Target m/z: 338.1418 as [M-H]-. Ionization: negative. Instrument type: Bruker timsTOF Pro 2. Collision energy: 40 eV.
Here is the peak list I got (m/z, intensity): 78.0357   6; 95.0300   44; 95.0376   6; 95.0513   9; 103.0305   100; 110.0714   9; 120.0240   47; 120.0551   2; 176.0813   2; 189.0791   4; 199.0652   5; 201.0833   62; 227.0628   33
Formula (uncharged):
C18H18FN5O
Determine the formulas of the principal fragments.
227.0628 C13H8FN2O-, 201.0833 C12H10FN2-, 120.0240 C7H3FN-, 110.0714 C5H8N3-, 103.0305 C6H3N2-, 95.0300 C6H4F-
Can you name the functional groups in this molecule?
urea; benzene ring; pyridine; pyrazole; aryl fluoride
Can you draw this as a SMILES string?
Cc1nn(C)cc1NC(=O)NC(c1cccc(F)c1)c1ccccn1
